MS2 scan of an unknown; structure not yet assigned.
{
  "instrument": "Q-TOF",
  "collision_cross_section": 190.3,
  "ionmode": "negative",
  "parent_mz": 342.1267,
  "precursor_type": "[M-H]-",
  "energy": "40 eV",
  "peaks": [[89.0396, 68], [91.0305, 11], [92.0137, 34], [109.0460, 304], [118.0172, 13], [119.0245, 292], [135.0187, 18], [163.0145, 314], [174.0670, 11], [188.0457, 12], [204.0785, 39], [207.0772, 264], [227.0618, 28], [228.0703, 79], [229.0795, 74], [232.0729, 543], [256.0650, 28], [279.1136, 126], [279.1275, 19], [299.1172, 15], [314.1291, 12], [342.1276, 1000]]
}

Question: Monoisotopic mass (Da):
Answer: 343.1332
Question: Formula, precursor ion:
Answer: C18H17FN3O3-
Question: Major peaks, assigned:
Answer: 232.0729 C11H10N3O3-, 119.0245 C6H3N2O-, 109.0460 C7H6F-
Question: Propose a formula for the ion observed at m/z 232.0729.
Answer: C11H10N3O3-
Question: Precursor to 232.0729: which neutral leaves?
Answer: C7H7F
Question: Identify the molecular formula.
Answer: C18H18FN3O3
Question: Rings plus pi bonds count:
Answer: 11
Question: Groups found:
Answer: amide, benzene ring, pyridine, morpholine, aryl fluoride
Question: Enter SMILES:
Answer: Cc1ccc(C(=O)Nc2ccc(C(=O)N3CCOCC3)cn2)cc1F
Question: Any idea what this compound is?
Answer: 3-fluoro-4-methyl-N-[5-(morpholine-4-carbonyl)pyridin-2-yl]benzamide
